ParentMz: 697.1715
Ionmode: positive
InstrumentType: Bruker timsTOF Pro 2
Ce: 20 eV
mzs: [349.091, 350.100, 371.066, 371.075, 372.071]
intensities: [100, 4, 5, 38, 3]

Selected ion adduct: [2M+H]+. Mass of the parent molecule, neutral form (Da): 348.0834. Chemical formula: C16H11F3N4O2. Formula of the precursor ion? C32H23F6N8O4+.
